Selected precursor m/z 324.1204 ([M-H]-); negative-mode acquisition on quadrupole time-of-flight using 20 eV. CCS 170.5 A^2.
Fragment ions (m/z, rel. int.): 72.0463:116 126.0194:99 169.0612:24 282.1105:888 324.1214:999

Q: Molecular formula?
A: C14H19N3O6
Q: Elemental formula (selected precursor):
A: C14H18N3O6-
Q: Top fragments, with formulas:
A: 282.1105 C12H16N3O5-, 126.0194 C5H4NO3-, 72.0463 C3H6NO-
Q: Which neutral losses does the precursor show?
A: C2H2O (ketene) to 282.1105
Q: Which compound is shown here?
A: 2-(N-{[4-(3-methyl-1,2-oxazole-5-carbonyl)morpholin-2-yl]methyl}acetamido)acetic acid
Q: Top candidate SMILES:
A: CC(=O)N(CC(=O)O)CC1CN(C(=O)c2cc(C)no2)CCO1
